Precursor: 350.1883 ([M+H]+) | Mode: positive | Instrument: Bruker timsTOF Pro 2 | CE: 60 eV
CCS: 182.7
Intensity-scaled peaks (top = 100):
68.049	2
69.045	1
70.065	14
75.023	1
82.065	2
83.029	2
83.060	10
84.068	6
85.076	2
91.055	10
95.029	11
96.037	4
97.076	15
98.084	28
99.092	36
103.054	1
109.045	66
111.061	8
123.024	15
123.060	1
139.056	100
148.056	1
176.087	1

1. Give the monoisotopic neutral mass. 349.1802
2. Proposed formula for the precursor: C18H25FN3O3+
3. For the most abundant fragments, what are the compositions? 139.056 C8H8FO+; 109.045 C7H6F+; 99.092 C5H11N2+
4. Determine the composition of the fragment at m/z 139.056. C8H8FO+
5. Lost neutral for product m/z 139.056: C10H17N3O2
6. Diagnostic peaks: 109.045 = fluorobenzyl; 91.055 = benzyl/tropylium
7. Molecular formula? C18H24FN3O3
8. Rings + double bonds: 8
9. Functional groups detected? ester; amide; methoxy; tertiary amine; benzene ring; piperazine; aryl fluoride
10. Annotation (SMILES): C1CN(CC(=O)NC2CC2)CCN1C(C(=O)OC)c1ccc(F)cc1
